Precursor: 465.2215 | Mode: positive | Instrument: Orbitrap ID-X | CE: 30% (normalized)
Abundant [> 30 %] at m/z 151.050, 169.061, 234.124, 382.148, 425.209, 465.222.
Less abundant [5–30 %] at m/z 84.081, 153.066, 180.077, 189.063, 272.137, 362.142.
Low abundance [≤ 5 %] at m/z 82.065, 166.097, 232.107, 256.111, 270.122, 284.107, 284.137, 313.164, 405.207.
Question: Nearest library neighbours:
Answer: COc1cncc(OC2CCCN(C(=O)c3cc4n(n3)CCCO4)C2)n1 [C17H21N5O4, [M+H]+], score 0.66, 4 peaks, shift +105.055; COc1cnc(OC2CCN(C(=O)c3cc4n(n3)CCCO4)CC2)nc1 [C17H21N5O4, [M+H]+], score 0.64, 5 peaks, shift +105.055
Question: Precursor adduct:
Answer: [M+H]+
Question: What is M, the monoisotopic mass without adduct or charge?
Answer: 464.2148
Question: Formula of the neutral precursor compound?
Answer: C22H27F3N6O2
Question: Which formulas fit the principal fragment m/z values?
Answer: 425.209 C22H26FN6O2+, 234.124 C12H16N3O2+, 151.050 C7H7N2O2+
Question: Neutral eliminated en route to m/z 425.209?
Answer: F2H2
Question: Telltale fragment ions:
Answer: 84.081 = tetrahydropyridinium (piperidine type)
Question: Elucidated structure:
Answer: C1COc2cc(C(=O)N3CCC(N4CCN(c5ccc(C(F)(F)F)cn5)CC4)CC3)nn2C1
